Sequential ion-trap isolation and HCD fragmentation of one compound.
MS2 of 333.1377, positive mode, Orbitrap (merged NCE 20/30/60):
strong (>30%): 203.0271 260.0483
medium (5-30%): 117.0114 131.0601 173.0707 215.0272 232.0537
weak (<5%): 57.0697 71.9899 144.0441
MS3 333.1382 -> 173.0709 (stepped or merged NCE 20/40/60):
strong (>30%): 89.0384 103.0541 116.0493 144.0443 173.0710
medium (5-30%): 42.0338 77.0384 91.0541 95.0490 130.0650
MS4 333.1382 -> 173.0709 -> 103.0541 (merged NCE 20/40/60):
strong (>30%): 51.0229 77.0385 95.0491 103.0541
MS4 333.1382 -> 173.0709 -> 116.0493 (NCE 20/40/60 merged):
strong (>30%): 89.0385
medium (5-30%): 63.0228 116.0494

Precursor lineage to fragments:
C16H21N4O2S+ -(C6H12N2OS)-> C10H9N2O+ -(C2H3NO)-> C8H6N+
ADDUCT: [M+H]+
FORMULA: C16H20N4O2S
SMILES: CC(C)(C)NC(=O)CSc1nc(=O)c(-c2ccccc2)c(N)[nH]1
